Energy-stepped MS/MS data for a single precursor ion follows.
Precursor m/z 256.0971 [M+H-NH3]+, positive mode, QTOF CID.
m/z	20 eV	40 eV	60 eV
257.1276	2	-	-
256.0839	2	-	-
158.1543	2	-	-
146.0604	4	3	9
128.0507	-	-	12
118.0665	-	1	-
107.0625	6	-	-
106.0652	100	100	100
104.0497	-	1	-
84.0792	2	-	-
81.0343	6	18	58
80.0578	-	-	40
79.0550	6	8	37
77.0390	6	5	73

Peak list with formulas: 128.0507 C9H6N+, 106.0652 C7H8N+, 81.0343 C5H5O+, 79.0550 C6H7+, 77.0390 C6H5+
Molecular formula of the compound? C15H16N2O3
Propose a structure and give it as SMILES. NC(=O)C(NC(=O)CCc1ccco1)c1ccccc1
